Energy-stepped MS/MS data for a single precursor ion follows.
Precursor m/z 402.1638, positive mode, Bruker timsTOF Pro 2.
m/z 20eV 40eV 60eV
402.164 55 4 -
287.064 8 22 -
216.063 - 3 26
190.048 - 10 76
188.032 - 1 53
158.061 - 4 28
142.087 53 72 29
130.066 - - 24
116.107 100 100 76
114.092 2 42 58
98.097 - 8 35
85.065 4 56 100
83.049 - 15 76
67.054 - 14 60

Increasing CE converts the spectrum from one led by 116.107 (C6H14NO+) to one led by 85.065 (C5H9O+).
{"adduct": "[M+H]+", "fragments": "287.064 C12H10F3N2O3+; 216.063 C10H9F3NO+; 190.048 C8H7F3NO+; 188.032 C8H5F3NO+; 158.061 C10H8NO+; 142.087 C7H12NO2+; 130.066 C9H8N+; 116.107 C6H14NO+", "formula": "C18H22F3N3O4", "smiles": "CN(C(=O)NC1CCN(c2cccc(OC(F)(F)F)c2)C1=O)C1CCCOC1", "name": "1-methyl-1-(oxan-3-yl)-3-{2-oxo-1-[3-(trifluoromethoxy)phenyl]pyrrolidin-3-yl}urea"}
